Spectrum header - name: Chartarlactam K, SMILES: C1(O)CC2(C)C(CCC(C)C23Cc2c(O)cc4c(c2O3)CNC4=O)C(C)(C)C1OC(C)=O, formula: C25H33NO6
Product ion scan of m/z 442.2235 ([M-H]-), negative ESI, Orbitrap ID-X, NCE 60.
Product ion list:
         m/z            I   annotation
     59.0135           80      C2H3O2-
    148.0404          195     C8H6NO2-
    163.0274           63     C8H5NO3-
    176.0351          314     C9H6NO3-
    177.0430          999     C9H7NO3-
    192.0305           41
    209.0324           87
    382.2018          359   C23H28NO4-
